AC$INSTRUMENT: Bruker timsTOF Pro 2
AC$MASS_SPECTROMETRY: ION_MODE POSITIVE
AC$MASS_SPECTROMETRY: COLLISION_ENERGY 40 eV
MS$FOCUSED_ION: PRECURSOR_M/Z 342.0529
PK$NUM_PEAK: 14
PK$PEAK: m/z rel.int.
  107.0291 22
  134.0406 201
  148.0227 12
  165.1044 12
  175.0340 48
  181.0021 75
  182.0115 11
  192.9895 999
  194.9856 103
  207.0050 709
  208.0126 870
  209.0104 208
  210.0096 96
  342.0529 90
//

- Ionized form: [M+H]+
- Formula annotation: C17H12FN3S2
- Write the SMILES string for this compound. N#Cc1ccc(F)c(CSc2ncnc3sc4c(c23)CCC4)c1
